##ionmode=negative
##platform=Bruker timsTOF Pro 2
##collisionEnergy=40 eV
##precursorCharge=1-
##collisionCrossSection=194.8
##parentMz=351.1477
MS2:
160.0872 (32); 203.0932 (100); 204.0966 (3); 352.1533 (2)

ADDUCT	[M-H]-
FORMULA	C19H20N4O3
GROUPS	carboxylic acid; amide; benzene ring; pyridine; pyrazole
SMILES	CC(C)n1ncc2cc(C(=O)NCC(C(=O)O)c3ccccc3)cnc21
